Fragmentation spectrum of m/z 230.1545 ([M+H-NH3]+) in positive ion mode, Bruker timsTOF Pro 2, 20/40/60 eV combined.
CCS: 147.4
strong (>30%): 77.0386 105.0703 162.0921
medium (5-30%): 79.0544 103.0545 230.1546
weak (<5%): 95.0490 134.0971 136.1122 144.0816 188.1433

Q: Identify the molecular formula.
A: C15H22N2O
Q: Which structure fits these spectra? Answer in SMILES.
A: CN(CCc1ccccc1)C(=O)CC1(N)CCC1
